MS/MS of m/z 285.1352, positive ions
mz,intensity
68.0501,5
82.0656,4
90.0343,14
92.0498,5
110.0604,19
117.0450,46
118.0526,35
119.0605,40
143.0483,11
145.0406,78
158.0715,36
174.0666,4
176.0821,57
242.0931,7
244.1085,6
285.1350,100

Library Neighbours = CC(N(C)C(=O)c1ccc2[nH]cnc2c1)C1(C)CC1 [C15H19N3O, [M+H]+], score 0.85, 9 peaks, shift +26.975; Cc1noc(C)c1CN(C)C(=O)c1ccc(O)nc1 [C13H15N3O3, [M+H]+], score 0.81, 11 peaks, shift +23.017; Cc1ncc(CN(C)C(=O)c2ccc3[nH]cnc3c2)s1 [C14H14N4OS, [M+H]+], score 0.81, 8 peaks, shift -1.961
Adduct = [M+H]+
Neutral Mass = 284.1273
Formula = C15H16N4O2
Precursor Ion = C15H17N4O2+
Groups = amide; benzene ring; imidazole
Smiles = Cc1noc(C)c1CN(C)C(=O)c1ccc2[nH]cnc2c1
Instrument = Bruker timsTOF Pro 2
Collision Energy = stepped 20/40/60 eV
Ccs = 170.4
